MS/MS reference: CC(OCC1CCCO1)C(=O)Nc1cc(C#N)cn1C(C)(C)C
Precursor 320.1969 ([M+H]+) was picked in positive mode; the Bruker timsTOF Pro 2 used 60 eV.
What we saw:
(108.056 100%) (C5H6N3+),(85.065 97%) (C5H9O+),(117.045 93%),(81.045 80%),(67.054 57%) (C5H7+),(92.037 46%) (C5H4N2+),(134.070 41%) (C7H8N3+),(107.061 41%),(80.050 40%) (C5H6N+),(93.045 25%) (C5H5N2+),(65.039 21%) (C5H5+),(119.061 17%),(90.034 16%),(118.041 11%) (C6H4N3+),(106.042 10%) (C5H4N3+),(79.028 10%)
Ion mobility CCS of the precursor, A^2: 178.3
